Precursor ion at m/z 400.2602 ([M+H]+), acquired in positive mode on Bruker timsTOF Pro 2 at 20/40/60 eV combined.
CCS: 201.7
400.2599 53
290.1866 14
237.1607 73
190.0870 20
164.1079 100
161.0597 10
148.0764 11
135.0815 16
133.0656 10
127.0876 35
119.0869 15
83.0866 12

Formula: C23H33N3O3
Groups: amide, urea, piperidine, furan
Smiles: CC1=C(c2ccco2)CN(C(=O)NC2CCN(C(=O)C3CCCCC3)CC2)CC1
